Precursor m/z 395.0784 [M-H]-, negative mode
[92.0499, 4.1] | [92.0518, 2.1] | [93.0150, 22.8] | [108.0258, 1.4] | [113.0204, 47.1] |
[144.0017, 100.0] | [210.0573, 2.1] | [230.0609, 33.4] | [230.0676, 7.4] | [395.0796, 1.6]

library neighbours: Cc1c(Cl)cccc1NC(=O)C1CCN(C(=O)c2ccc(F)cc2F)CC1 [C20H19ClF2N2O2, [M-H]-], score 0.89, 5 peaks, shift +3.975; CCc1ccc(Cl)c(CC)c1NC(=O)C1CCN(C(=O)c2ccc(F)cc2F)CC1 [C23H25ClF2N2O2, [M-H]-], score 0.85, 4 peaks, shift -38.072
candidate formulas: C15H22Cl2N2O6 (+0.5 ppm), C19H16ClF3N2O2 (+1.1 ppm), C11H20N6O6S2 (-7.3 ppm); 213 CHNOPSFCl formulas within 10 ppm
formula: C19H16ClF3N2O2
precursor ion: C19H15ClF3N2O2-
fragments: 144.0017 C6H4ClFN-, 113.0204 C6H3F2-, 93.0150 C6H2F-, 92.0499 C6H6N-
smiles: O=C(Nc1ccc(F)cc1Cl)C1CCN(C(=O)c2ccc(F)cc2F)CC1
instrument: Bruker timsTOF Pro 2
collision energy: 40 eV
ccs: 190.5
